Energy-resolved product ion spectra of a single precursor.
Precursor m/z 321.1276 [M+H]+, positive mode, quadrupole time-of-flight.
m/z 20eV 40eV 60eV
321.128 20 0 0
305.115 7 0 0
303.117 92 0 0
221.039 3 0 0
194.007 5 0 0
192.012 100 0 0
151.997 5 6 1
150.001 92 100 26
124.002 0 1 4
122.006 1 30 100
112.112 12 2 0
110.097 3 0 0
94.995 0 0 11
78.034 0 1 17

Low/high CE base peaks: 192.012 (C9H6NO2S+) / 122.006 (C6H4NS+).
MolecularFormula:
C16H20N2O3S
What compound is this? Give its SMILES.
Cc1onc(-c2cccs2)c1C(=O)N1CCC(C(C)(C)O)C1
